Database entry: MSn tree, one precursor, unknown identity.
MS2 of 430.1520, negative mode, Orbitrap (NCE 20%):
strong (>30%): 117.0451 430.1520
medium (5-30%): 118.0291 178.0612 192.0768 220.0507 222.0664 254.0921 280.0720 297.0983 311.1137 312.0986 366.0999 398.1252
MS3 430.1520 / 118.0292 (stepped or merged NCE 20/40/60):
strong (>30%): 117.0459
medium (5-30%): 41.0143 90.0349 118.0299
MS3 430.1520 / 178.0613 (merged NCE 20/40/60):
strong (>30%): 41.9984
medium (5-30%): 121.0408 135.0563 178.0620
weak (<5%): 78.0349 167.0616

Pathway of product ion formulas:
C23H20N5O4-, minus C16H16N4O3 gives C7H4NO-
C23H20N5O4-, minus C15H12N2O2 gives C8H8N3O2-
{"adduct": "[M-H]-", "formula": "C23H21N5O4", "smiles": "COc1ccccc1C=NNC(=O)c1cccc(C(=O)NN=Cc2ccccc2OC)n1"}
